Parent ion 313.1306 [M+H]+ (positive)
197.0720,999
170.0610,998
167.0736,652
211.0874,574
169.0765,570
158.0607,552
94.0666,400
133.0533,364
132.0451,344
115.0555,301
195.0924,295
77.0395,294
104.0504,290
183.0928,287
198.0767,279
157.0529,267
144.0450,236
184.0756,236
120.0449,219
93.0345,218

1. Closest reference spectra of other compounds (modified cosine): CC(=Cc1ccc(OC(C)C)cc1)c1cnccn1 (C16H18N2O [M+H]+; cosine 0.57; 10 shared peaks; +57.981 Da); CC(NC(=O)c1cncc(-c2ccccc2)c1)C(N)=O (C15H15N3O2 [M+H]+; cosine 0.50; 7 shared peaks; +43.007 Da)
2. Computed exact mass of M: 312.1222
3. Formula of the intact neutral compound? C16H16N4O3
4. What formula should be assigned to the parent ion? C16H17N4O3+
5. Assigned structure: CCn1nnc(C)c1C=C(CC(=O)O)c1nc2ccccc2o1
6. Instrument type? Bruker timsTOF Pro 2
7. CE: 60 eV
8. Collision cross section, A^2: 176.2
